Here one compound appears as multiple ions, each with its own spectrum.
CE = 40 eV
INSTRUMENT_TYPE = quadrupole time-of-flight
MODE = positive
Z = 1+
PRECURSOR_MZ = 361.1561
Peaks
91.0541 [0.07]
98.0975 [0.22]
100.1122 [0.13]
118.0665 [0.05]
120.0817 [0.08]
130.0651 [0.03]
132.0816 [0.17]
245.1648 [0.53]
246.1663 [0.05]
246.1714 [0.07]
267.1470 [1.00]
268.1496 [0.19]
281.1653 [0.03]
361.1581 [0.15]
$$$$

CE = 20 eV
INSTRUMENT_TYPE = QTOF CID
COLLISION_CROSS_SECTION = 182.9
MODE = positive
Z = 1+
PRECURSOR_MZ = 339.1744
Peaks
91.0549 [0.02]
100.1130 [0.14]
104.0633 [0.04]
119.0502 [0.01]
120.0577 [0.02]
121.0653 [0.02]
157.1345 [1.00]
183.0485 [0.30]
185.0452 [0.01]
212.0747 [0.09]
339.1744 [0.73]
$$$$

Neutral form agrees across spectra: 338.1669 from 361.1561 as [M+Na]+, 338.1671 from 339.1744 as [M+H]+.
Empirical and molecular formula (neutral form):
C17H26N2O3S
Assign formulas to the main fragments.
from the [M+H]+ precursor, 212.0747 C10H14NO2S+, 183.0485 C9H11O2S+, 157.1345 C8H17N2O+, 104.0633 C8H8+, 100.1130 C6H14N+
Q: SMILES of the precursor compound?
CC1CCCN(C(=O)CNC(CS(C)(=O)=O)c2ccccc2)C1
